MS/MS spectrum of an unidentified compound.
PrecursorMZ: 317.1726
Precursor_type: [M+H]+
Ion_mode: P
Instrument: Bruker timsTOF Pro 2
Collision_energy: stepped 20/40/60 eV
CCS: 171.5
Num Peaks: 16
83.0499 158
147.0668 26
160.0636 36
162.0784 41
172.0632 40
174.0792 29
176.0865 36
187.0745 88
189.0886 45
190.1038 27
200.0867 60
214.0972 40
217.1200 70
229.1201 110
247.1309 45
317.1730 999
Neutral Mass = 316.1648
Precursor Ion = C15H21N6O2+
Fragments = 172.0632 C8H6N5+; 162.0784 C7H8N5+; 83.0499 C5H7O+
Formula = C15H20N6O2
Rdbe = 9
Groups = aniline nitrogen; morpholine; pyrazole; pyrimidine
Smiles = CC1CN(c2ncnc(-n3cccn3)c2N)CC2(CCOC2)O1
